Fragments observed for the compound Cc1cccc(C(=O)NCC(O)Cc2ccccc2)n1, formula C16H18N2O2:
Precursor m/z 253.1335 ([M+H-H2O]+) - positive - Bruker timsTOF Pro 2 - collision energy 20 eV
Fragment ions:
strong (>30%): 117.070 [C9H9+] 253.135 [C16H17N2O+]
medium (5-30%): 91.054 [C7H7+] 92.050 [C6H6N+] 120.045 [C7H6NO+] 137.071 [C7H9N2O+] 149.072 [C8H9N2O+] 235.122 [C16H15N2+]
weak (<5%): 115.055 [C9H7+]
